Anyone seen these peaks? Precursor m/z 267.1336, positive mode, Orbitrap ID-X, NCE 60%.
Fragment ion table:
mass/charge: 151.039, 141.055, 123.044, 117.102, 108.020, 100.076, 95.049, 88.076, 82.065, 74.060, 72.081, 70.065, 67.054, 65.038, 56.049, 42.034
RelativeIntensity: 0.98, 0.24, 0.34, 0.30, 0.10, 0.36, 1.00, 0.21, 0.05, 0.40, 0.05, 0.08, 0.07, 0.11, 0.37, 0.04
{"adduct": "[M+H]+", "formula": "C13H18N2O4", "smiles": "C1COC(CNC(=O)c2cc(OC)ccc2O)CN1"}
